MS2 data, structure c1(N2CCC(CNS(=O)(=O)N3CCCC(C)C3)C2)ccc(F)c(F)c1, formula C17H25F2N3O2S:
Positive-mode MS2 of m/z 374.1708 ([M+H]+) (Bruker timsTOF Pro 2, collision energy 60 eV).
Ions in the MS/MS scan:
100.1126:29 "C6H14N+", 113.0203:36 "C6H3F2+", 127.0358:11 "C7H5F2+", 140.0309:100 "C7H4F2N+", 142.0468:49 "C7H6F2N+", 148.0559:7 "C9H7FN+", 153.0405:17, 154.0469:16 "C8H6F2N+", 162.0718:9 "C10H9FN+", 166.0470:29 "C9H6F2N+", 167.0554:17, 179.0546:33, 180.0622:26 "C10H8F2N+", 182.0782:51 "C10H10F2N+", 192.0627:15 "C11H8F2N+", 194.0784:58 "C11H10F2N+"
CCS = 184.9
